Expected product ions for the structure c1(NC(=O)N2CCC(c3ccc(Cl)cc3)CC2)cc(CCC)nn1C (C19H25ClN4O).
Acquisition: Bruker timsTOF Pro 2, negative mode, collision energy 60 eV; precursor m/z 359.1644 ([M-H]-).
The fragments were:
105.035 / 7
107.049 / 5
111.001 / 65
120.021 / 73
123.081 / 100
135.045 / 65
138.105 / 20
139.032 / 13
149.058 / 12
150.068 / 7
158.098 / 29
164.083 / 30
Collision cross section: 201.1
